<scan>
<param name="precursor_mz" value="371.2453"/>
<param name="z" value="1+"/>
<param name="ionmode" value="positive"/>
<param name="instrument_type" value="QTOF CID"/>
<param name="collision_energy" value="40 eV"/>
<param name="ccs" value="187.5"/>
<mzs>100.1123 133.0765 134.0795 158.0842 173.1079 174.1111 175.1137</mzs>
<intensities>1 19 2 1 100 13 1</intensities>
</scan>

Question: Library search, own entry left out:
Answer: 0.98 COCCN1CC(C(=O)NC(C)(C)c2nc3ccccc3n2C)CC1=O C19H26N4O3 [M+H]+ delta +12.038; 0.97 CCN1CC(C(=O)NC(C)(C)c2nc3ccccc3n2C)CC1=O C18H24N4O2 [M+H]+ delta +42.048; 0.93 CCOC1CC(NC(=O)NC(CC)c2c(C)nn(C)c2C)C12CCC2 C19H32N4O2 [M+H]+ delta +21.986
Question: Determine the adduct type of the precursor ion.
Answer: [M+H]+
Question: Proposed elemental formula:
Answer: C21H30N4O2
Question: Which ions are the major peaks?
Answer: 173.1079 C11H13N2+, 133.0765 C8H9N2+
Question: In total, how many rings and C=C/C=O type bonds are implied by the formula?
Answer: 9
Question: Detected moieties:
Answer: amide, lactam, benzene ring, imidazole
Question: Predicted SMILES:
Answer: c12ccccc1n(C)c(C(C)(C)NC(=O)C1CC(=O)N(C(CC)CC)C1)n2
